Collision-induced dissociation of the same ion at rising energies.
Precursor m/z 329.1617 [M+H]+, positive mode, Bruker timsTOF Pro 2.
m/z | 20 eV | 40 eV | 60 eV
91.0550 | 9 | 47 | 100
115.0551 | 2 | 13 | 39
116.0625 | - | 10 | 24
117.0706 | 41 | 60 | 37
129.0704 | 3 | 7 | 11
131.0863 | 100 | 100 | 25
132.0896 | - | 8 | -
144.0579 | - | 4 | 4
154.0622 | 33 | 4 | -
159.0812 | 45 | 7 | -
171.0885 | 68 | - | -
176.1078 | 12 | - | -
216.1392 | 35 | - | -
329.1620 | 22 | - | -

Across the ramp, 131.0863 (C10H11+) is the base peak at the low end and 91.0550 (C7H7+) at the high end.
formula	C17H20N4O3
smiles	CC(C)(NC(=O)CC1CC1c1ccccc1)c1noc(C(N)=O)n1
